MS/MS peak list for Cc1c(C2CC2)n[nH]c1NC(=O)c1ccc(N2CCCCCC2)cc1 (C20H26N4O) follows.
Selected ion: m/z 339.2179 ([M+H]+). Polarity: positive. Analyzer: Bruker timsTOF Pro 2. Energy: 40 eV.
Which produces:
Small peaks, below 5%: [321.2101 [C20H25N4+]]
Mid-size peaks, 5-30%: [174.1291 [C12H16N+]; 176.1440 [C12H18N+]]
Big peaks, above 30% of base peak: [202.1233 [C13H16NO+]]
CCS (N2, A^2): 191.7
